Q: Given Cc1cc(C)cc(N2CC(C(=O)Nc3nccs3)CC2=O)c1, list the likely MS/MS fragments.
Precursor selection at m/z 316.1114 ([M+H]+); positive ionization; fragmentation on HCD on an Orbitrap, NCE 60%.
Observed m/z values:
Mass | RelativeIntensity
55.0178 | 3
101.0166 | 31
105.0697 | 6
106.0775 | 4
107.0854 | 6
113.0166 | 9
119.0727 | 3
126.9958 | 4
134.0963 | 100
137.0166 | 6
155.0271 | 32
183.0222 | 7
